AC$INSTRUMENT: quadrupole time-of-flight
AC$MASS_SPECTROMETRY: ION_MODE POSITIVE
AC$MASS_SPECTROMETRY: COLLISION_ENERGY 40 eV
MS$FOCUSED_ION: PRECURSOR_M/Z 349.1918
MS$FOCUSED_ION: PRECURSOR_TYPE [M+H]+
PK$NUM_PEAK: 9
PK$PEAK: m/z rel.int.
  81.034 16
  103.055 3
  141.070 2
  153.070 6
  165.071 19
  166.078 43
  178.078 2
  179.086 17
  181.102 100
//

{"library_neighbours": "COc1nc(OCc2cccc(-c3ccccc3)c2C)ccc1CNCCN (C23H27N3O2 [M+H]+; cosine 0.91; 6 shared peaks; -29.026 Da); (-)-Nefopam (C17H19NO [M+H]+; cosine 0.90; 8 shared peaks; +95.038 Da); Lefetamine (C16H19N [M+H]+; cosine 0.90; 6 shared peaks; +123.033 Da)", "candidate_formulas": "C22H24N2O2 (+2.1 ppm), C16H26F2N2O4 (-4.4 ppm), C17H24F4N2O (+5.9 ppm), C9H26F2N8O2S (-6.4 ppm), C15H29N2O5P (+8.9 ppm); 41 CHNOPSFCl formulas within 10 ppm", "formula": "C22H24N2O2", "smiles": "CC(NCC(=O)N(C)Cc1ccco1)c1ccc(-c2ccccc2)cc1"}
